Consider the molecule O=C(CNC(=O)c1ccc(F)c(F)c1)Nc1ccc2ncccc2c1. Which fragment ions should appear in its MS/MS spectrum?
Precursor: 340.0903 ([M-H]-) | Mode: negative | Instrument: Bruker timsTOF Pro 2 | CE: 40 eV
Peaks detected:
143.062 ... 1.00 C9H7N2-
152.032 ... 0.28 C8H4F2N-
196.022 ... 0.17 C9H4F2NO2-
113.021 ... 0.13 C6H3F2-
132.026 ... 0.08 C8H3FN-
168.027 ... 0.06 C8H4F2NO-
141.016 ... 0.05 C7H3F2O-
112.019 ... 0.03
Ion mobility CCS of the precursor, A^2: 180.5
